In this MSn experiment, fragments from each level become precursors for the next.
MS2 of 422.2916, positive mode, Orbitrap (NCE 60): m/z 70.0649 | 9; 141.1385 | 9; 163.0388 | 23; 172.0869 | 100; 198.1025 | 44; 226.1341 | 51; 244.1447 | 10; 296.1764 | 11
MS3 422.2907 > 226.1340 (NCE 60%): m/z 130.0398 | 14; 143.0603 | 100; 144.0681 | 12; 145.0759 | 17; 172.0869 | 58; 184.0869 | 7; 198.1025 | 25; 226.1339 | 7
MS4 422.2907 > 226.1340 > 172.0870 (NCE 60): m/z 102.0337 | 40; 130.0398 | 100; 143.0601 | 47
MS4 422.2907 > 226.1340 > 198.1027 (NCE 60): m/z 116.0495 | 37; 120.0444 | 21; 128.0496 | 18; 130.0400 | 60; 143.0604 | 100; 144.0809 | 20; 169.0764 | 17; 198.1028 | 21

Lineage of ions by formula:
C25H36N5O+ -(C11H20N2O)-> C14H16N3+ -(C4H6)-> C10H10N3+
C25H36N5O+ -(C11H20N2O)-> C14H16N3+ -(C2H4)-> C12H12N3+
- Precursor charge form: [M+H]+
- Molecular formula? C25H35N5O
- Structure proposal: N1(CC#CCOC2CCN(c3nnc(C)c4ccccc34)CC2)CCN(C(C)C)CC1
